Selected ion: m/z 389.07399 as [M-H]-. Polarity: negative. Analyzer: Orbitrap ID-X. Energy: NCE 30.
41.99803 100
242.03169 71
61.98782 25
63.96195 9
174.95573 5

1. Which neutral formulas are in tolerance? C14H14ClF3N6O2 (-1.6 ppm), C17H18N4O3S2 (-2.0 ppm), C17H24ClO4PS (-2.3 ppm), C12H21F2N2O6PS (-3.4 ppm), C20H12ClFN6 (+4.3 ppm); 101 CHNOPSFCl formulas within 5 ppm
2. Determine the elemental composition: C17H18N4O3S2
3. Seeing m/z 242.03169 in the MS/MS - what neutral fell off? C7H5N3O
4. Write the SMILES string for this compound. S(=O)(=O)(NC1(c2nc(-c3cccnc3)no2)CCCCC1)c1cccs1
